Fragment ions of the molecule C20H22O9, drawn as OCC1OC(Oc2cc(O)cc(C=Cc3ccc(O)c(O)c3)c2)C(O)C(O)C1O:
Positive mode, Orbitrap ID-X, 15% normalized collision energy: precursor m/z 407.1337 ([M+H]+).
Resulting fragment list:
tall, 30-100% | 245.0807
medium, 5-30% | 85.0280 127.0386 145.0492
short, 0-5% | 97.0280
